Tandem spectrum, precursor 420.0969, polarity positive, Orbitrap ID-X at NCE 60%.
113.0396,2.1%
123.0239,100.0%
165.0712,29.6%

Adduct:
[M+H]+
What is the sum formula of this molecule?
C21H23BrFNO2
Determine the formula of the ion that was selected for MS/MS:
C21H24BrFNO2+
Annotate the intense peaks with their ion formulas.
165.0712 C10H10FO+; 123.0239 C7H4FO+
Annotated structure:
O=C(CCCN1CCC(O)(c2ccc(Br)cc2)CC1)c1ccc(F)cc1
What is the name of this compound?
bromperidol
